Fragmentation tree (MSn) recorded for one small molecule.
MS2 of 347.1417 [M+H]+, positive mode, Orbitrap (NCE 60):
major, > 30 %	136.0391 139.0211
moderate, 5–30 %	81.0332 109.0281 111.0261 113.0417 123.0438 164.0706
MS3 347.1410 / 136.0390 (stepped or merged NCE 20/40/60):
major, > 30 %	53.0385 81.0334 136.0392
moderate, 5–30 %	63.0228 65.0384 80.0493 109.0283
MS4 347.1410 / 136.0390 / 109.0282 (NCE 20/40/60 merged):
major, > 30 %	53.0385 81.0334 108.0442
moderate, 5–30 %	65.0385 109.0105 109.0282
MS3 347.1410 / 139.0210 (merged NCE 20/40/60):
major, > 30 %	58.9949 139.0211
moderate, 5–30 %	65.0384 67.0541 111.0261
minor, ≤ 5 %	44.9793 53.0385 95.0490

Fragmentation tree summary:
C18H23N2O3S+, minus C11H16N2O2 gives C7H7OS+
Q: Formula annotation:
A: C18H22N2O3S
Q: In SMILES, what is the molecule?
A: CCOc1ccc(C=NNC(=O)c2csc(C)c2C)c(OCC)c1
